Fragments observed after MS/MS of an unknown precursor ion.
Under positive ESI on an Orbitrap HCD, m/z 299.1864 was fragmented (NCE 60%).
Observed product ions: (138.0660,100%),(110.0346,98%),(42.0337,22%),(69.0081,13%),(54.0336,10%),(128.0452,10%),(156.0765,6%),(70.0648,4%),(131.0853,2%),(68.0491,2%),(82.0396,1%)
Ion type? [M+H]+. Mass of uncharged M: 298.1794. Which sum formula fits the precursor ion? C17H23N4O+. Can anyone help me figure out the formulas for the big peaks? 138.0660 C6H8N3O+, 110.0346 C4H4N3O+, 70.0648 C4H8N+, 54.0336 C3H4N+, 42.0337 C2H4N+. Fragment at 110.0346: C4H4N3O+. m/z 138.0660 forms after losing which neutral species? C11H15N. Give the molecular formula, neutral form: C17H22N4O. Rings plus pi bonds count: 9. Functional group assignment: amide, benzene ring. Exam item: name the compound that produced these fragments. 1-(2-ethyl-5-methyl-2H-1,2,3-triazole-4-carbonyl)-1,2,3,4,5,6-hexahydro-1-benzazocine. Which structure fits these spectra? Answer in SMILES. CCn1nc(C)c(C(=O)N2CCCCCc3ccccc32)n1.
